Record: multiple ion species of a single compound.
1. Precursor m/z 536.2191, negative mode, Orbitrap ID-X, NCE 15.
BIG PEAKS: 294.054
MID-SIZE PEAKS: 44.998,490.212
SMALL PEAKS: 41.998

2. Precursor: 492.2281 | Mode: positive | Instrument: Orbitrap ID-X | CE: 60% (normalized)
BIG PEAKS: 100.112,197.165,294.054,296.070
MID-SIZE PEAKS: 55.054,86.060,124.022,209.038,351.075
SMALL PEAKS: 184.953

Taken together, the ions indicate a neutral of 491.2209 from 536.2191 as [M+HCOO]-, 491.2208 from 492.2281 as [M+H]+.
1. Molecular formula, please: C23H33N5O5S
2. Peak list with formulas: from the [M+HCOO]- precursor, 490.212 C23H32N5O5S-; 294.054 C12H12N3O4S-; 41.998 CNO-
3. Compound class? Benzene and substituted derivatives / Benzenesulfonamides
4. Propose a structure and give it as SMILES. CC(CCNC(=O)c1nnc(-c2ccc(S(=O)(=O)N3CCOCC3)cc2)o1)N1CCCCCC1
5. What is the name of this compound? N-[3-(AZEPAN-1-YL)BUTYL]-5-[4-(MORPHOLINE-4-SULFONYL)PHENYL]-1,3,4-OXADIAZOLE-2-CARBOXAMIDE
